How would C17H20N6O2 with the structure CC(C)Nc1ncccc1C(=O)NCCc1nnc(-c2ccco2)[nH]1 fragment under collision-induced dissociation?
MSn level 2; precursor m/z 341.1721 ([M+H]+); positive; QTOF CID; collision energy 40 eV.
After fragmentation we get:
masses: [93.0451, 95.0610, 121.0402, 123.0560, 145.0768, 162.0669, 163.0875, 179.0937]
heights: [11.8, 2.1, 48.7, 3.3, 100.0, 7.7, 43.9, 5.9]
annotation: ["C5H5N2+", "C5H7N2+", "C6H5N2O+", "C6H7N2O+", "C9H9N2+", "C8H8N3O+", "C9H11N2O+", "C8H11N4O+"]
